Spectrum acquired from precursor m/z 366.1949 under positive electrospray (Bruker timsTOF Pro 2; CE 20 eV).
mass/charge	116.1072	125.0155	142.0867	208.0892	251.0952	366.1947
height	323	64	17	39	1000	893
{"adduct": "[M+H]+", "neutral_mass": "365.1870", "precursor_ion": "C19H29ClN3O2+", "fragments": "251.0952 C13H16ClN2O+, 125.0155 C7H6Cl+, 116.1072 C6H14NO+", "diagnostic_ions": "125.0155 = chlorobenzyl", "formula": "C19H28ClN3O2", "rdbe": "7", "groups": "methoxy, tertiary amine, urea, benzene ring, piperidine, pyrrolidine, aryl chloride", "smiles": "c1(CN2CCC(NC(=O)N3CCC(COC)C3)CC2)ccc(Cl)cc1", "name": "N-{1-[(4-chlorophenyl)methyl]piperidin-4-yl}-3-(methoxymethyl)pyrrolidine-1-carboxamide"}
